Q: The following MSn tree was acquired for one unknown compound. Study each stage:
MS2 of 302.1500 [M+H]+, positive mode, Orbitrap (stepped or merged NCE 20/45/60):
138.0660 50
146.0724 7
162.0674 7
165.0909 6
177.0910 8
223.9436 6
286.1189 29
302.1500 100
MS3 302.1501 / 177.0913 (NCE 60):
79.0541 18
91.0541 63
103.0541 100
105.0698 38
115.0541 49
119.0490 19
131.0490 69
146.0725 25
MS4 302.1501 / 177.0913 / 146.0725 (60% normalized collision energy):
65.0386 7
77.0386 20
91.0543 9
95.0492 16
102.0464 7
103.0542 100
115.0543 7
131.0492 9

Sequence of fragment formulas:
C16H20N3O3+, minus C5H7N3O gives C11H13O2+, minus CH3O gives C10H10O+
What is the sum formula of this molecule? C16H19N3O3. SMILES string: COc1cc(N2CCc3cc(OC)c(OC)cc3C2)ncn1.
